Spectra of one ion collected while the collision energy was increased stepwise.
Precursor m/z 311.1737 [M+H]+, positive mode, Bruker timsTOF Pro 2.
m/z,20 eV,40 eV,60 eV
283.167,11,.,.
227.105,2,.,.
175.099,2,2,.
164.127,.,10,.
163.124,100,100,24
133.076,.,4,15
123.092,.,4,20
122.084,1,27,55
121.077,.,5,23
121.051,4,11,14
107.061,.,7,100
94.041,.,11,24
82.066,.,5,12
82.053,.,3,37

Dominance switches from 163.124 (C10H15N2+) to 107.061 (C6H7N2+) across the collision energy range.
Product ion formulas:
163.124 C10H15N2+; 133.076 C8H9N2+; 123.092 C7H11N2+; 122.084 C7H10N2+; 121.077 C7H9N2+; 107.061 C6H7N2+; 82.066 C5H8N+; 82.053 C4H6N2+
Which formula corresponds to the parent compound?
C15H18N8
Identified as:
1-cyclopropyl-2-(3,3-dimethyl-1-{[1,2,3,4]tetrazolo[1,5-a]pyrazin-8-yl}azetidin-2-yl)-1H-imidazole
Translate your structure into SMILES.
CC1(C)CN(c2nccn3nnnc23)C1c1nccn1C1CC1
